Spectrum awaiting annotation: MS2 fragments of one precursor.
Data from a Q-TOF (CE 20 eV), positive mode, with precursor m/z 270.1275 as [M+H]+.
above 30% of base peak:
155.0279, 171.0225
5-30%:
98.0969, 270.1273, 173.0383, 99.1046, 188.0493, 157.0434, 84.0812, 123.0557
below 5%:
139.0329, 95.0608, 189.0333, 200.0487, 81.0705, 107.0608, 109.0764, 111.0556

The [M+H]+ assignment implies a neutral mass of 270.1275 - 1.0073 = 269.1202 Da.
Exam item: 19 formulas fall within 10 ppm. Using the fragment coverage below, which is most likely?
C10H13F2N7 +0.6 ppm, 54%
C12H19N3O2S +1.6 ppm, 99%
C11H21ClFNO3 +3.1 ppm, 93%
C10H21FNO4P +3.7 ppm, 55%
C7H20ClN7S +4.8 ppm, 82%
The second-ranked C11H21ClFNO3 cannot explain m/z 95.0608, whereas C12H19N3O2S assigns it as C5H7N2+.
Result: C12H19N3O2S explains the most MS/MS signal at +1.6 ppm, RDBE 5.
Peak-by-peak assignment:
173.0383 C6H9N2O2S+, loss of C6H11N
171.0225 C6H7N2O2S+, loss of C6H13N
155.0279 C6H7N2OS+, loss of C6H13NO
99.1046 C6H13N+, loss of C6H7N2O2S
98.0969 C6H12N+, loss of C6H8N2O2S
Structure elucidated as CC(C)C1(NS(=O)(=O)c2cnc3n2CCC3)CC1; its formula is C12H19N3O2S.
